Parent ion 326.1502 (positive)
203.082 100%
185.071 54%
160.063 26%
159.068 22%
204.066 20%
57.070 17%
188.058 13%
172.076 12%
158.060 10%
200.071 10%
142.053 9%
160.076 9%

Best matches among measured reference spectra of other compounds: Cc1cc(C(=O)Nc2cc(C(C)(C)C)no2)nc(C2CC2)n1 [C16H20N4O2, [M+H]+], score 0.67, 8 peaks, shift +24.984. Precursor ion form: [M+H]+. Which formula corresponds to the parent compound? C18H19N3O3. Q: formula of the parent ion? C18H20N3O3+. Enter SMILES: c1c(OC)ccc2nccc(C(=O)Nc3cc(C(C)(C)C)no3)c12. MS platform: Orbitrap ID-X. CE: 60% (normalized).
